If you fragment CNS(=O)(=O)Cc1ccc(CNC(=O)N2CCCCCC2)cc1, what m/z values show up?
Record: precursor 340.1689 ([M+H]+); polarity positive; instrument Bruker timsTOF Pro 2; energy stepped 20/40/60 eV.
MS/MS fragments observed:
High [>30%] at m/z 245.165 [C15H21N2O+].
Mid [5-30%] at m/z 98.097 [C6H12N+], 100.113 [C6H14N+], 104.062 [C8H8+], 126.092 [C7H12NO+], 340.170 [C16H26N3O3S+].
Low [<5%] at m/z 83.086 [C6H11+], 91.055 [C7H7+], 103.055 [C8H7+], 198.059 [C9H12NO2S+].
CCS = 181.2
